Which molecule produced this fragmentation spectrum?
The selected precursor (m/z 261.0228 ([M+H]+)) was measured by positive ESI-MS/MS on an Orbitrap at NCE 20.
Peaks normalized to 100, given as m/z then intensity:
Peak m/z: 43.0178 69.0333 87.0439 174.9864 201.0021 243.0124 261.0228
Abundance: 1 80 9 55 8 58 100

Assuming [M+H]+, what neutral mass results? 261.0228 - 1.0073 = 260.0155 Da.
Allowing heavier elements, C9H13BrN2O2 fits at -2.0 ppm (RDBE 4).
The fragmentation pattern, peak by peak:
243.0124 C9H12BrN2O+, loss of water (H2O)
201.0021 C7H10BrN2+, loss of acetic acid (C2H4O2)
174.9864 C5H8BrN2+, loss of C4H6O2
87.0439 C4H7O2+, loss of C5H7BrN2
69.0333 C4H5O+, loss of C5H9BrN2O
The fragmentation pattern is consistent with Cc1nn(C(C)CC(=O)O)c(C)c1Br, formula C9H13BrN2O2.
